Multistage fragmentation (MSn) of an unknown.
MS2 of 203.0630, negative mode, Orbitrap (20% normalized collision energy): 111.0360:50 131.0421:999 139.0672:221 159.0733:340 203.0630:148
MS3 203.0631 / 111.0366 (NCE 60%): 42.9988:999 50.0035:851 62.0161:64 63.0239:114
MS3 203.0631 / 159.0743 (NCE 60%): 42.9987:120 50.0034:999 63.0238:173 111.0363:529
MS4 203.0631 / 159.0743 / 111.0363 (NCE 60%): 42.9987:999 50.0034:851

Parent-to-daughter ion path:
C8H9F2N2O2-, minus C3H5FO2 gives C5H4FN2-
C8H9F2N2O2-, minus CO2 gives C7H9F2N2-, minus C2H5F gives C5H4FN2-
- Precursor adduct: [M-H]-
- Top-ranked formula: C8H10F2N2O2
- Best-matching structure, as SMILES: Cc1cc(C(F)F)nn1C(C)C(=O)O
- Name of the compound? 2-[3-(difluoromethyl)-5-methyl-1H-pyrazol-1-yl]propanoic acid
